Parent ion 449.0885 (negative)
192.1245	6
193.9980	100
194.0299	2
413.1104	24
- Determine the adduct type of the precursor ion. [M+Cl]-
- Proposed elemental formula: C17H18ClF3N6O
- Product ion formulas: 413.1104 C17H17ClF3N6O-, 193.9980 C7H4ClF3N-
- Which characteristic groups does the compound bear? tertiary amine, urea, benzene ring, piperazine, pyrimidine, trifluoromethyl, aryl chloride
- Annotation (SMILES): CN1CCN(c2ncc(NC(=O)Nc3ccc(Cl)c(C(F)(F)F)c3)cn2)CC1
- Instrument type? Orbitrap ID-X
- Collision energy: merged NCE 15/20/60
